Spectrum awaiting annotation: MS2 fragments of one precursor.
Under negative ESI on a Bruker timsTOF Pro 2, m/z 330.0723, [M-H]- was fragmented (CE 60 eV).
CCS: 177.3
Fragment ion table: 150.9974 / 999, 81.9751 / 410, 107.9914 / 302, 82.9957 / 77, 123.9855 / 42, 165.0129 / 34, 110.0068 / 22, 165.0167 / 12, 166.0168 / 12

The [M-H]- assignment implies a neutral mass of 330.0723 + 1.0073 = 331.0796 Da.
Formula: C16H14FN3O2S, +1.5 ppm, RDBE 11 (one of 72 candidates at 10 ppm).
Explained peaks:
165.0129 C7H5N2OS-, loss of C9H8FNO
150.9974 C6H3N2OS-, loss of C10H10FNO
Structural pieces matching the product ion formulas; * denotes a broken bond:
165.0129 *Cn1cnc2ccsc2c1=O
150.9974 *n1cnc2ccsc2c1=O
Structure: O=C(Cn1cnc2ccsc2c1=O)NCCc1ccc(F)cc1 (C16H14FN3O2S).
